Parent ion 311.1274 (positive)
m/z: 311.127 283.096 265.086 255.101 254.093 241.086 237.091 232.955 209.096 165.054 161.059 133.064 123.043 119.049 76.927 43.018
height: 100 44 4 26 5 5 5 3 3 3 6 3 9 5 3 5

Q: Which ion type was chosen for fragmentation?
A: [M+H]+
Q: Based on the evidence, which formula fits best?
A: C19H18O4
Q: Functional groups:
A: phenol; benzene ring; furan
Q: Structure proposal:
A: CCOc1cc(-c2ccc(O)cc2)cc(=O)c2c(C)oc(C)c12
Q: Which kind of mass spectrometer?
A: Orbitrap ID-X
Q: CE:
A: stepped or merged NCE 20/45/60
